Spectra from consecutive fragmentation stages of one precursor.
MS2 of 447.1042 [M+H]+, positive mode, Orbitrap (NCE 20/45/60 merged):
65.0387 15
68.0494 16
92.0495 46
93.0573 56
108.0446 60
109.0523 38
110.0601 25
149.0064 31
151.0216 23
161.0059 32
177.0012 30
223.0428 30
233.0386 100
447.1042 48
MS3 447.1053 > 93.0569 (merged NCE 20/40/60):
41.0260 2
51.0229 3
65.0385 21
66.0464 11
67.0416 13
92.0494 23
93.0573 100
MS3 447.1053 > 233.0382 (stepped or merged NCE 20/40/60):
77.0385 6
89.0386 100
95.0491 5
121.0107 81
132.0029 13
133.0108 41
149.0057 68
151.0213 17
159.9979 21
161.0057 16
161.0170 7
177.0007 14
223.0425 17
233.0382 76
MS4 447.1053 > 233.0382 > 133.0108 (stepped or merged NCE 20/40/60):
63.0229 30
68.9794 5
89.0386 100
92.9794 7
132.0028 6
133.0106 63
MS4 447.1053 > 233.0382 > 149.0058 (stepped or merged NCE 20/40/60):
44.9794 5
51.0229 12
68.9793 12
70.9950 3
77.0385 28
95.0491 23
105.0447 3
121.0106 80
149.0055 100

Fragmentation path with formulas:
C21H23N2O5S2+ -(C15H16NO5S2)-> C6H7N+
Neutral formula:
C21H22N2O5S2
Structure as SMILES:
CCOC(=O)c1cc2cc(S(=O)(=O)N3CCC(OCc4ccncc4)C3)ccc2s1
